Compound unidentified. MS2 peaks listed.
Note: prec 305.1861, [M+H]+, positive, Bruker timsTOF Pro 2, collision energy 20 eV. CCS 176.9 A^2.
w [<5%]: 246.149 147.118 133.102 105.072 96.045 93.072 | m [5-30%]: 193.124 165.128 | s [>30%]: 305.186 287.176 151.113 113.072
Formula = C17H24N2O3
Smiles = Cc1noc(C)c1NC(=O)CC12CC3CC(CC(O)(C3)C1)C2
